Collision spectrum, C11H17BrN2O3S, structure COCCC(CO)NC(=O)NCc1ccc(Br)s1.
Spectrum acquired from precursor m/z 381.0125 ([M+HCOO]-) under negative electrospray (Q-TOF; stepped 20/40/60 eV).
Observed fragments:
> 30 %: [78.919]
5–30 %: [144.068,255.079]
≤ 5 %: [335.007]
CCS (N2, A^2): 180.8
